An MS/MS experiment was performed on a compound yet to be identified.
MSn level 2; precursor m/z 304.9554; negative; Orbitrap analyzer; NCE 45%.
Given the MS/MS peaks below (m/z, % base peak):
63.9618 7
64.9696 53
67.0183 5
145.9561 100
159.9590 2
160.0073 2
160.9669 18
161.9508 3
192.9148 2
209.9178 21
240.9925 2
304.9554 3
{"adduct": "[M-H]-", "formula": "C10H8Cl2N2O3S", "rdbe": "7", "smiles": "O=S(=O)(NCc1ccco1)c1cnc(Cl)c(Cl)c1"}
